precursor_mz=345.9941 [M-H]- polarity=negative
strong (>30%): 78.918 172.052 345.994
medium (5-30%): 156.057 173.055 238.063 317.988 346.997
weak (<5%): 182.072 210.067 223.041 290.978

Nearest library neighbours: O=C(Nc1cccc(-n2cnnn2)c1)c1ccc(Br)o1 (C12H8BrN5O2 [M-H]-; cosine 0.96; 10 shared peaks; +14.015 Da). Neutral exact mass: 347.0018. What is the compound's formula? C13H10BrN5O2. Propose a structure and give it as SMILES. Cc1ccc(-n2cnnn2)cc1NC(=O)c1ccc(Br)o1. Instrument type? Bruker timsTOF Pro 2. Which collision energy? 20/40/60 eV combined. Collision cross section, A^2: 179.8.
